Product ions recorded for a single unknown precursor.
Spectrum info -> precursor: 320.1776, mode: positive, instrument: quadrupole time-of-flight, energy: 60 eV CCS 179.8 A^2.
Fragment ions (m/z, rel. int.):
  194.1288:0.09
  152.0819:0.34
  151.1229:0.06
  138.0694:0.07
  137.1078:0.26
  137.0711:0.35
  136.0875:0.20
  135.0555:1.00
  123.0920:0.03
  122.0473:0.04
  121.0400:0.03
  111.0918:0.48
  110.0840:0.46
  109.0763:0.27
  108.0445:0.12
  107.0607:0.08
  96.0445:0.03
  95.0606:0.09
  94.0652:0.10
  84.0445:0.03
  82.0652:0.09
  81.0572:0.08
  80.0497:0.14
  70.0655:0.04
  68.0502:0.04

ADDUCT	[M+H]+
FORMULA	C17H22FN3O2
SMILES	CCC(CNC(=O)c1c(C)nn(C)c1C)Oc1ccccc1F
